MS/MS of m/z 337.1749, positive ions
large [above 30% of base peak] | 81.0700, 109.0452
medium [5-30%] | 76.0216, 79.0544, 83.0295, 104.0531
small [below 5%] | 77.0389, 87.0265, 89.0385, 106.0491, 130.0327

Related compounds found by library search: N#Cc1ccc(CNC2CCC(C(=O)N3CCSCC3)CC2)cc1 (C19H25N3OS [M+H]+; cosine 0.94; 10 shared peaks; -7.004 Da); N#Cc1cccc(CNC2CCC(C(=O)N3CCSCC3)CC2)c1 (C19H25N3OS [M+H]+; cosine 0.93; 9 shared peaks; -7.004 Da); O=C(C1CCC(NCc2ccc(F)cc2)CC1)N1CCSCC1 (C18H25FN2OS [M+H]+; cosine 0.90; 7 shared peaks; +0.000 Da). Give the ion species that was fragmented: [M+H]+. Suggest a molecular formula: C18H25FN2OS. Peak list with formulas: 109.0452 C7H6F+; 104.0531 C4H10NS+; 81.0700 C6H9+; 79.0544 C6H7+; 77.0389 C6H5+; 76.0216 C2H6NS+. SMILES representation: O=C(C1CCC(NCc2cccc(F)c2)CC1)N1CCSCC1. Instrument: Bruker timsTOF Pro 2. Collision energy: 60 eV. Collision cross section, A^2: 182.1.
